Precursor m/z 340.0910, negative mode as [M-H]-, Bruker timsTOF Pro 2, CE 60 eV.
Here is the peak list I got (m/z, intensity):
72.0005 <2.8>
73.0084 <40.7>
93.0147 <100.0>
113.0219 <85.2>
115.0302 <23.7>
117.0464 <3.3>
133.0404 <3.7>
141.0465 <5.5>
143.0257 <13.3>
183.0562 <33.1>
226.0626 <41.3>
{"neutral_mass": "341.0976", "precursor_ion": "C18H12F2N3O2-", "formula": "C18H13F2N3O2", "rdbe": "13", "smiles": "Cc1cc(=O)[nH]c(-c2cccc(NC(=O)c3ccc(F)c(F)c3)c2)n1"}
